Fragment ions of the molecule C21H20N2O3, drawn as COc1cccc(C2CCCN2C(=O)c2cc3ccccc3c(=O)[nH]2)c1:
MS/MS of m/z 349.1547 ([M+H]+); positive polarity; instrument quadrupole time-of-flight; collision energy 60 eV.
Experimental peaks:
strong (>30%): 89.0396 [C7H5+] 144.0453 [C9H6NO+]
medium (5-30%): 91.0557 [C7H7+] 117.0344 [C8H5O+] 121.0656 [C8H9O+] 128.0627 [C10H8+] 131.0499 [C9H7O+] 146.0736 [C10H10O+]
weak (<5%): 103.0553 [C8H7+] 127.0546 [C10H7+] 129.0702 [C10H9+] 162.0560 [C9H8NO2+]
